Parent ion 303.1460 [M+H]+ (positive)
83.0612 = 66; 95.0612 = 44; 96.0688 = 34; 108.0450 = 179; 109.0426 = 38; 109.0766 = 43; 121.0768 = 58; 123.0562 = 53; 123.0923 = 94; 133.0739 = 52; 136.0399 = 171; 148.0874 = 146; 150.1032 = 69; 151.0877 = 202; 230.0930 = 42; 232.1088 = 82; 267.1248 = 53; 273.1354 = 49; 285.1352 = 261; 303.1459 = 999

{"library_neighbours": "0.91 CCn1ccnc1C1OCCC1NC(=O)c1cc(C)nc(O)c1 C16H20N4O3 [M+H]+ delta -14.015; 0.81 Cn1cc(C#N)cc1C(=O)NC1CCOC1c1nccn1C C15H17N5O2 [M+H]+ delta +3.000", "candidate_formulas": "C10H21F3N4OS (-0.3 ppm), C15H18N4O3 (+2.8 ppm), C14H23ClN2O3 (-3.3 ppm), C10H19ClN8O (+5.6 ppm), C10H24FN2O5P (-6.5 ppm); 31 CHNOPSFCl formulas within 10 ppm", "formula": "C15H18N4O3", "fragments": "285.1352 C15H17N4O2+; 151.0877 C8H11N2O+; 108.0450 C6H6NO+", "neutral_losses": "H2O (water) to 285.1352", "rdbe": "9", "smiles": "Cc1cc(C(=O)NC2CCOC2c2nccn2C)cc(O)n1", "name": "2-hydroxy-6-methyl-N-[(2S,3S)-2-(1-methyl-1H-imidazol-2-yl)oxolan-3-yl]pyridine-4-carboxamide", "instrument": "Bruker timsTOF Pro 2", "collision_energy": "stepped 20/40/60 eV", "ccs": "176.4"}
